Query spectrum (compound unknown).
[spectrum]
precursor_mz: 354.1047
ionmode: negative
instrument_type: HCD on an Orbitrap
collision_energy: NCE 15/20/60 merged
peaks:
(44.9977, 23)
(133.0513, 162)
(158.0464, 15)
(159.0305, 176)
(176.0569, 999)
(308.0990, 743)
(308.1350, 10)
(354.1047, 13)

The [M+HCOO]- assignment implies a neutral mass of 354.1047 - 44.9982 = 309.1065 Da.
Formula: C12H15N5O5, -2.7 ppm, RDBE 8 (one of 18 candidates at 5 ppm).
Assigned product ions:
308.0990 C12H14N5O5-, loss of formic acid from the adduct (CH2O2)
133.0513 C5H9O4-, loss of C8H7N5O3
Biosynthetic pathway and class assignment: Carbohydrates > Nucleosides
Identification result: sangivamycin (C12H15N5O5) with SMILES NC(=O)c1cn(C2OC(CO)C(O)C2O)c2ncnc(N)c12.
Other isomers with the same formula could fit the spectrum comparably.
